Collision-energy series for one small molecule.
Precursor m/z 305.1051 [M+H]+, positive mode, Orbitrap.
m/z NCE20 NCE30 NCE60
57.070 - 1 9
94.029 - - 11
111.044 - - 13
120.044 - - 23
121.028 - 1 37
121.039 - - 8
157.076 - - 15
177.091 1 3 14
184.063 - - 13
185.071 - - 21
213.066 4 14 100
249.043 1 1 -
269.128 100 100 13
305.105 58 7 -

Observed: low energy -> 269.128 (C16H17N2O2+) base peak; high energy -> 213.066 (C12H9N2O2+) base peak.
Q: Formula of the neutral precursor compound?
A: C16H17ClN2O2
Q: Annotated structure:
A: CCCCOc1cccc(C(=O)Nc2cccnc2Cl)c1
Q: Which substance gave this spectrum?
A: 3-butoxy-N-(2-chloropyridin-3-yl)benzamide
